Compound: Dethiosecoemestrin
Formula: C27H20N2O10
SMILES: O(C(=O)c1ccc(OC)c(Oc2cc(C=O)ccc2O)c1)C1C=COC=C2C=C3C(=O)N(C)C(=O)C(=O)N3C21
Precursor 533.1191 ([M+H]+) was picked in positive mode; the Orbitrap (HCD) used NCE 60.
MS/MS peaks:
strong (>30%): 132.0446 [C8H6NO+] 245.0560 [C12H9N2O4+]
medium (5-30%): 160.0395 [C9H6NO2+] 178.0503 [C9H8NO3+] 271.0605 [C15H11O5+]
weak (<5%): 104.0496 [C7H6N+] 105.0336 [C7H5O+] 120.0446 [C7H6NO+] 131.0367 [C8H5NO+] 150.0552 [C8H8NO2+] 176.0346 [C9H6NO3+] 189.0660 [C10H9N2O2+] 217.0615 [C11H9N2O3+]
